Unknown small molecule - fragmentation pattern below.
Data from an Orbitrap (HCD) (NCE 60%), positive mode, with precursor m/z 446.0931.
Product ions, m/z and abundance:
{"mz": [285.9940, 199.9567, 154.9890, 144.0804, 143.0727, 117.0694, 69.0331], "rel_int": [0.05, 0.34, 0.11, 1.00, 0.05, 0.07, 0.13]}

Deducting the [M+H]+ adduct from the precursor gives 446.0931 - 1.0073 = 445.0858 Da.
Entry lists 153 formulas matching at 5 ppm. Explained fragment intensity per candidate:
C13H15F4N5O8 +0.3 ppm, 97%
C19H16FN5O5S +0.5 ppm, 97%
C13H16ClN9O7 -0.7 ppm, 100%
C20H20N3O5PS -0.7 ppm, 100%
C21H20ClN3O4S -1.1 ppm, 100%
On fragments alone C21H20ClN3O4S and C13H16ClN9O7 are a draw. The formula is C21H20ClN3O4S (-1.1 ppm, RDBE 13).
Fragment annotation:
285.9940 C11H9ClNO4S+, loss of C10H12N2
199.9567 C7H3ClNO2S+, loss of C14H18N2O2
144.0804 C10H10N+, loss of C11H11ClN2O4S
143.0727 C10H9N+, loss of C11H12ClN2O4S
69.0331 C4H5O+, loss of C17H16ClN3O3S
It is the C21H20ClN3O4S compound drawn as c1[nH]c2ccccc2c1CCNC(=O)c1ccc(N2C(=O)C(C)CS2(=O)=O)cc1Cl.
